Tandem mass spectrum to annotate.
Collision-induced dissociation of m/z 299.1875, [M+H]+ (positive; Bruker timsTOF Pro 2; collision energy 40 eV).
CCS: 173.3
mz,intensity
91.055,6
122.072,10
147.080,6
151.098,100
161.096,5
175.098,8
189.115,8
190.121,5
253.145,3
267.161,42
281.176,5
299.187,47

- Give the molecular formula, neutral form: C17H22N4O
- Structure, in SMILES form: CN(C)c1nccc(N2CCC(CO)(c3ccccc3)C2)n1
